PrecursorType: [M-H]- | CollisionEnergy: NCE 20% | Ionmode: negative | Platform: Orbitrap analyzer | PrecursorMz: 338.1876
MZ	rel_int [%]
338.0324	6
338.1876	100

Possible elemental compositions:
C11H27FN7O2P (+0.3 ppm), C20H25N3O2 (+0.6 ppm), C13H25N9S (-1.4 ppm), C15H26ClN7 (+3.1 ppm), C10H26FN9OS (-4.8 ppm); 15 CHNOPSFCl formulas within 5 ppm
Give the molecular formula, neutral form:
C20H25N3O2
